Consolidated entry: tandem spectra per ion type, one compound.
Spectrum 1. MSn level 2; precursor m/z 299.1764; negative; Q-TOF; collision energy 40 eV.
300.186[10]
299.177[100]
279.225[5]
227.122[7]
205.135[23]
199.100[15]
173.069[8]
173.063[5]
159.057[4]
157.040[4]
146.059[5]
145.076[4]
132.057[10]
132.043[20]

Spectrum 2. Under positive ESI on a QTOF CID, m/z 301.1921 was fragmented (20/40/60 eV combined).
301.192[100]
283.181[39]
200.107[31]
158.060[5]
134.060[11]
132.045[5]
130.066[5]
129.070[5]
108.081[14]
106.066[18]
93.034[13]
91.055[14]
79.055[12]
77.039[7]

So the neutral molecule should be 300.1837 from 299.1764 as [M-H]-; 300.1848 from 301.1921 as [M+H]+.
- Which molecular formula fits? C18H24N2O2
- Can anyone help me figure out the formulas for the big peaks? from the [M+H]+ precursor, 283.181 C18H23N2O+, 200.107 C13H14NO+, 108.081 C7H10N+, 106.066 C7H8N+, 91.055 C7H7+
- SMILES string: O=C(Nc1cccc(CN2CCC(O)CC2)c1)C1CC=CC1
